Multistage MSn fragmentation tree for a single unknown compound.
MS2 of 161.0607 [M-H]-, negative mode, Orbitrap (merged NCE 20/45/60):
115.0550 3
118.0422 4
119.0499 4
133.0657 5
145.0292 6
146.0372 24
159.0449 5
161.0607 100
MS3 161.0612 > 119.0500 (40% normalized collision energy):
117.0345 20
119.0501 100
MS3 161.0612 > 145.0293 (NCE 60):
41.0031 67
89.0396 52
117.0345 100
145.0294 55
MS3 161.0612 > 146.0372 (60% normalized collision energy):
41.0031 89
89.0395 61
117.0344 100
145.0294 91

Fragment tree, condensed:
C10H9O2- -(C2H2O)-> C8H7O-
C10H9O2- -(CH4)-> C9H5O2-
C10H9O2- -(CH3)-> C9H6O2-
{"formula": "C10H10O2", "class": "Benzenoids / Tetralins", "name": "5-Hydroxy-1-tetralone", "smiles": "c12cccc(O)c1CCCC2=O"}
